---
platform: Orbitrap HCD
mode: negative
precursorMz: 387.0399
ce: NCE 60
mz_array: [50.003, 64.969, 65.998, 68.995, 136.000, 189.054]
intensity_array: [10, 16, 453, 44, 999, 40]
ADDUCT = [M+Cl]-
FORMULA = C13H15F3N2O4S
SMILES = CC(C)CCNS(=O)(=O)c1ccc(-c2cc(C(F)(F)F)on2)o1
NAME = N-(3-METHYLBUTYL)-5-[5-(TRIFLUOROMETHYL)-1,2-OXAZOL-3-YL]FURAN-2-SULFONAMIDE
